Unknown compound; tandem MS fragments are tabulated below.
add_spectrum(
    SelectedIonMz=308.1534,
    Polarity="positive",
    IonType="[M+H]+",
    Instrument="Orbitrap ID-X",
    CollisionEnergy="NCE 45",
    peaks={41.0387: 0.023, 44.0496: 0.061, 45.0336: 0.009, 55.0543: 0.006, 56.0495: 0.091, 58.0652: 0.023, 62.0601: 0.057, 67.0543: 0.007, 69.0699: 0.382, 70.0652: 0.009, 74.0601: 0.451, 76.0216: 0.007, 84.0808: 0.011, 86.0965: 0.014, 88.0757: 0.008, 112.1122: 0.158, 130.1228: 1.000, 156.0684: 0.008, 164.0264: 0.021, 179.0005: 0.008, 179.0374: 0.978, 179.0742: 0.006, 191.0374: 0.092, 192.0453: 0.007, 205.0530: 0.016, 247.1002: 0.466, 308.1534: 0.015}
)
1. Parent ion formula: C16H23ClN3O+
2. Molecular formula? C16H22ClN3O
3. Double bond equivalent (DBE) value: 7
4. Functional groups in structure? alcohol, secondary amine, aniline nitrogen, benzene ring, pyridine, aryl chloride
5. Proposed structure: CC(CCCNCCO)Nc1ccnc2cc(Cl)ccc12
6. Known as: Cletoquine
